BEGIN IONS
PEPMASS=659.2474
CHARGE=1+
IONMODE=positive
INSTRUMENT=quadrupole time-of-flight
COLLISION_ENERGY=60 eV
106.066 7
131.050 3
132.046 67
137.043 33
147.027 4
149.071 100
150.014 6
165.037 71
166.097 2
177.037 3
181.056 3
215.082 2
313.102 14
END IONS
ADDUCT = [2M+H]+
NEUTRAL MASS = 329.1198
FORMULA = C17H19N3O2S
SMILES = Cc1ccc(C2CC2C(=O)NCc2cccc(NC(N)=O)c2)s1
